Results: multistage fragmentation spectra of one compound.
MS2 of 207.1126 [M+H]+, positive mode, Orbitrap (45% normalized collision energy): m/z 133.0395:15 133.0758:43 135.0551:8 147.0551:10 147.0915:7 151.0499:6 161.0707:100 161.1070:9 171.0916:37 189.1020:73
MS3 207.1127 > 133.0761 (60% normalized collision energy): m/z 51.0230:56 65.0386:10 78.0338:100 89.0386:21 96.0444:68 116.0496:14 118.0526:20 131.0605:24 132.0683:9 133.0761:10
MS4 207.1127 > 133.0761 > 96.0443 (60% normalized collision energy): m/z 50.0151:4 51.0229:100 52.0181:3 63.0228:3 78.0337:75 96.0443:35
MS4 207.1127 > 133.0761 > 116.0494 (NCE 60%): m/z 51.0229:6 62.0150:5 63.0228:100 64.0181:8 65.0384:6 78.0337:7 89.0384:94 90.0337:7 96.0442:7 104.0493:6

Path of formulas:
C11H15N2O2+ -(C3H6O2)-> C8H9N2+ -(H3N)-> C8H6N+
Formula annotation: C11H14N2O2
Name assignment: 2-Piperidinonicotinic acid
Putative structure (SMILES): O=C(O)c1cccnc1N1CCCCC1
